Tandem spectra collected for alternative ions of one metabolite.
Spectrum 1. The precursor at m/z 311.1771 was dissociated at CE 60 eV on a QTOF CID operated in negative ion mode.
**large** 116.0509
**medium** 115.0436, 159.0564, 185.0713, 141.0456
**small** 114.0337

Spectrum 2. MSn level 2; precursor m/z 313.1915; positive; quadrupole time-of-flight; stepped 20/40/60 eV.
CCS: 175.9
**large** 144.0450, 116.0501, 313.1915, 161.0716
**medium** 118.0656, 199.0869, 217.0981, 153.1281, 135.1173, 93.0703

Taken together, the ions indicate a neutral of 312.1844 from 311.1771 as [M-H]-; 312.1842 from 313.1915 as [M+H]+.
Q: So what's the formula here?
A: C19H24N2O2
Q: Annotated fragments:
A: from the [M-H]- precursor, 185.0713 C11H9N2O-; 159.0564 C9H7N2O-; 141.0456 C9H5N2-; 116.0509 C8H6N-; 115.0436 C8H5N-
Q: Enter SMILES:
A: O=C(NC1CCOC2(CCCCC2)C1)c1cccc2[nH]ccc12
